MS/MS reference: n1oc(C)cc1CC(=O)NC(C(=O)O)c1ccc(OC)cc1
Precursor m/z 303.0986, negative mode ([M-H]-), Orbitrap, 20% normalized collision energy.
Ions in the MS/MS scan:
mz           rel_int (%)  assignment
======================================
41.9981      20           CNO-
66.0344      4            C4H4N-
68.0501      5            C4H6N-
69.0341      3
81.0215      3            C4H3NO-
82.0293      13           C4H4NO-
94.0293      13           C5H4NO-
95.0246      14           C4H3N2O-
96.0450      33           C5H6NO-
124.0399     4            C6H6NO2-
138.0429     92           C6H6N2O2-
201.0789     4
204.1023     62
216.0659     6
216.1026     4
217.0977     58           C12H13N2O2-
231.0770     3            C12H11N2O3-
232.0974     6
244.0848     7            C13H12N2O3-
259.1082     100          C14H15N2O3-
